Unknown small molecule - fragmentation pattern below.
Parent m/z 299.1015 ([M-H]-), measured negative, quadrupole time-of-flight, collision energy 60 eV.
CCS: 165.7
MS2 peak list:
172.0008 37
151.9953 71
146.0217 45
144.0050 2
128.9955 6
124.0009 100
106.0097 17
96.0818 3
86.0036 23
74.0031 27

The [M-H]- assignment implies a neutral mass of 299.1015 + 1.0073 = 300.1088 Da.
For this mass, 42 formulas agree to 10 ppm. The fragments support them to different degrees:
C9H21N2O7P +0.5 ppm, 80%
C14H15F3N2O2 +0.7 ppm, 97%
C8H17FN4O7 +2.2 ppm, 78%
C11H16F4N2O3 -3.1 ppm, 66%
C11H16N4O6 +6.0 ppm, 72%
The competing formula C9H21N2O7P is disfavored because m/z 106.0097, explained by C14H15F3N2O2 as C6HFN-, is not a subformula ion of it.
Final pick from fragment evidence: C14H15F3N2O2, at +0.7 ppm, RDBE 7.
Fragment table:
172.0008 C7HF3NO-, loss of C7H13NO
146.0217 C6H3F3N-, loss of C8H11NO2
106.0097 C6HFN-, loss of C8H13F2NO2
96.0818 C6H10N-, loss of C8H4F3NO2
74.0031 C5N-, loss of C9H14F3NO2
Pieces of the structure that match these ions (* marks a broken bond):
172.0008 *C(=O)Nc1cc(F)c(F)c(F)c1
146.0217 *Nc1cc(F)c(F)c(F)c1
96.0818 *N1CCCCCC1
Spectrum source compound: N(C(=O)C(=O)N1CCCCCC1)c1cc(F)c(F)c(F)c1, C14H15F3N2O2.
